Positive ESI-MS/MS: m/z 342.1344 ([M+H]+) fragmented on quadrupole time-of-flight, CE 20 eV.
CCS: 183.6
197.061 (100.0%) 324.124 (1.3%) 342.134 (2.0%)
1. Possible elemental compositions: C20H23NS2 (-0.2 ppm), C19H19NO5 (+2.3 ppm), C14H19F4NO4 (+6.2 ppm); 57 CHNOPSFCl formulas within 10 ppm
2. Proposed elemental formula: C19H19NO5
3. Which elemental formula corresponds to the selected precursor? C19H20NO5+
4. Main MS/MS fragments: 197.061 C13H9O2+
5. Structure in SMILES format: O=C(O)CC1COCCN1C(=O)c1ccc(Oc2ccccc2)cc1
